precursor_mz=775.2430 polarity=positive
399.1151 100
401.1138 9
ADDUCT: [2M+Na]+
NEUTRAL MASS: 376.1257
FORMULA: C19H21FN2O3S
RDBE: 10
INSTRUMENT: Bruker timsTOF Pro 2
COLLISION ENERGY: 20/40/60 eV combined
CCS: 269.0
